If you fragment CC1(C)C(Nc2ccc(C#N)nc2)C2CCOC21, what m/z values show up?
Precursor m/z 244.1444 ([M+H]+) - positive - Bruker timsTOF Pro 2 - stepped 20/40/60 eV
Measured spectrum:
m/z 103.030; 20 / 117.046; 7 / 120.056; 6 / 130.042; 16 / 131.061; 11 / 144.056; 16 / 156.058; 15 / 157.065; 24 / 158.071; 15 / 172.088; 43 / 174.103; 22 / 244.145; 100.
Collision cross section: 162.7
